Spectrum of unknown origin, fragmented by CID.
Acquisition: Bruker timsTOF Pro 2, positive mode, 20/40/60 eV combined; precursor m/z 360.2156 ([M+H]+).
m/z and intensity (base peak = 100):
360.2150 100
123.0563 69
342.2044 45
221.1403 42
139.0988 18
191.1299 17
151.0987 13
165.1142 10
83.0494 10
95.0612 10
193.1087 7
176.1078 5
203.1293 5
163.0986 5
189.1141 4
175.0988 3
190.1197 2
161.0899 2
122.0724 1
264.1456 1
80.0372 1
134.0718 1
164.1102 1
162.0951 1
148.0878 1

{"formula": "C17H25N7O2", "name": "N-[(3S,4S)-3-{[6-(dimethylamino)pyrimidin-4-yl]amino}oxan-4-yl]-1,4-dimethyl-1H-pyrazole-3-carboxamide", "smiles": "Cc1cn(C)nc1C(=O)NC1CCOCC1Nc1cc(N(C)C)ncn1"}
